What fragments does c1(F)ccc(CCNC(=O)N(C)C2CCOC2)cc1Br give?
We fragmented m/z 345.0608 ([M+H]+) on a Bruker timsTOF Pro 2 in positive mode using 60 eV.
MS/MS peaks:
ABUNDANT (>30%)	122.054 [C8H7F+]
LESS ABUNDANT (5-30%)	74.060 [C3H8NO+], 84.081 [C5H10N+], 96.038 [C6H5F+], 101.039 [C8H5+], 102.047 [C8H6+], 121.046 [C8H6F+]
LOW ABUNDANCE (<5%)	102.092 [C5H12NO+]
CCS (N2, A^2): 163.9
